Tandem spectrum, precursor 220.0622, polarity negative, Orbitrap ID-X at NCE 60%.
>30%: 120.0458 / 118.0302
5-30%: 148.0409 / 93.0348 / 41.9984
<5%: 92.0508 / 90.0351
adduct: [M-H]-
formula: C11H11NO4
smiles: O=C(O)CCN1C(=O)COc2ccccc21
